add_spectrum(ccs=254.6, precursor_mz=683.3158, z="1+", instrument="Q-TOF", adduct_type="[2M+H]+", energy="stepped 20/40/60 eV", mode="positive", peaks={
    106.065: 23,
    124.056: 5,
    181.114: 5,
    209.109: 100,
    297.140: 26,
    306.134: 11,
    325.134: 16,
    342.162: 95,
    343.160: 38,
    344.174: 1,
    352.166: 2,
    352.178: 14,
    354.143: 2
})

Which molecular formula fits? C19H20FN3O2. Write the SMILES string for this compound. CN(C(=O)C(N)c1ccccc1)C1CCN(c2ccccc2F)C1=O.
